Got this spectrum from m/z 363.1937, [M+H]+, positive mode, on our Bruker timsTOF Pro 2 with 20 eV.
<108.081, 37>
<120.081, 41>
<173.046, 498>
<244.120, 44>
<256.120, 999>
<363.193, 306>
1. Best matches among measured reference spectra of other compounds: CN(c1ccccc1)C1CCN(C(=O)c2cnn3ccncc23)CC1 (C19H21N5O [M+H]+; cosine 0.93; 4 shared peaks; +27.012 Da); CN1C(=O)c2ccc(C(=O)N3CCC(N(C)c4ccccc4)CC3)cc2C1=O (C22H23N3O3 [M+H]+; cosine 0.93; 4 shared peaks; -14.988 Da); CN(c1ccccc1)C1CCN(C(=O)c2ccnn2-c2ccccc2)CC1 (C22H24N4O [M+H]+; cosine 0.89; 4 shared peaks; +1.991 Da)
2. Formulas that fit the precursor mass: C17H31FN2OS2 (+0.7 ppm), C20H22N6O (+2.5 ppm), C11H28ClFN6O4 (+5.4 ppm), C14H27FN6O2S (-9.9 ppm); 55 CHNOPSFCl formulas within 10 ppm
3. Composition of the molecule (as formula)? C20H22N6O
4. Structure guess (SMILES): Cc1cccc(NC2CCN(C(=O)c3ccc(-n4cncn4)nc3)CC2)c1
